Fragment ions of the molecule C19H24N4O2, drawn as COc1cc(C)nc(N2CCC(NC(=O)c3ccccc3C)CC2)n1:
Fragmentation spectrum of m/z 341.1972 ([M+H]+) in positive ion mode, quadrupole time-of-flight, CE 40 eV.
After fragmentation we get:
30-100% at m/z 119.050 [C8H7O+], 91.055 [C7H7+].
5-30% at m/z 152.083 [C7H10N3O+], 206.129 [C11H16N3O+], 178.098 [C9H12N3O+].
0-5% at m/z 123.056 [C6H7N2O+].
Ion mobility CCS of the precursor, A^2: 183.3
